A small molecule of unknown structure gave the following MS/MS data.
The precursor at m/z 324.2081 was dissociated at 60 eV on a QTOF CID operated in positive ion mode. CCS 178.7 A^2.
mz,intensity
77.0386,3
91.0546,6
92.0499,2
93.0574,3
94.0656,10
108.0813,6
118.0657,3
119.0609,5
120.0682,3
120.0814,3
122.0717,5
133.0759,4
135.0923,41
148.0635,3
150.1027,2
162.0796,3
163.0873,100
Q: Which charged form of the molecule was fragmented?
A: [M+H]+
Q: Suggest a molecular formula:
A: C20H25N3O
Q: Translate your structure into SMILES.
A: Cc1cc(C)c(NC(=O)N2CCCC2Cc2ccccc2)c(C)n1
